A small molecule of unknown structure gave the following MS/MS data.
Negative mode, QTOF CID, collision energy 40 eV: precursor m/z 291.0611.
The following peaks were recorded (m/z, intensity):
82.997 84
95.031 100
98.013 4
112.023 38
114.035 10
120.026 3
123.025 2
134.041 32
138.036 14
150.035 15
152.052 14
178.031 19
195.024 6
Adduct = [M-H]-
Neutral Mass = 292.0682
Precursor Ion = C14H12FN2O2S-
Fragments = 134.041 C8H5FN-; 112.023 C5H6NS-; 95.031 C6H4F-
Formula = C14H13FN2O2S
Groups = amide; benzene ring; thiophene; aryl fluoride
Smiles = O=C(CNC(=O)c1ccc(F)cc1)NCc1cccs1
